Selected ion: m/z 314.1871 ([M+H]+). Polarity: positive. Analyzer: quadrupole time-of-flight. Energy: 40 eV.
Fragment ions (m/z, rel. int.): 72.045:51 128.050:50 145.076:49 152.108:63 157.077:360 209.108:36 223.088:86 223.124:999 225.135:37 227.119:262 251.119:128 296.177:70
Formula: C18H23N3O2
Smiles: CN(C)C(=O)CC1(O)CCCN(c2ccc3ccccc3n2)C1
